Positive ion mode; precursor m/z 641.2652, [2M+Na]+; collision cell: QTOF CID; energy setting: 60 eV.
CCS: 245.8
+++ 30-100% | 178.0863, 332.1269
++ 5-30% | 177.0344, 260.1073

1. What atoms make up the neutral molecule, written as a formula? C16H20FNO4
2. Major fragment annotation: 332.1269 C16H20FNNaO4+, 178.0863 C10H12NO2+, 177.0344 C10H6FO2+
3. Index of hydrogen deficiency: 7
4. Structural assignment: Cc1ccc(F)c(C(=O)N(CCC(=O)O)CC2CCCO2)c1
